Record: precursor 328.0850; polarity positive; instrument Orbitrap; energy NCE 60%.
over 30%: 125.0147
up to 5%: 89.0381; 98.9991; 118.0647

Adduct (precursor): [M+H]+
Proposed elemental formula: C17H14ClN3O2
Annotate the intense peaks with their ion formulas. 125.0147 C7H6Cl+; 89.0381 C7H5+
Are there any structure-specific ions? 125.0147 = chlorobenzyl
What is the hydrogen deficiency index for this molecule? 12
Propose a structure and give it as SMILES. Cc1c(C(=O)OCc2ccccc2Cl)nnn1-c1ccccc1
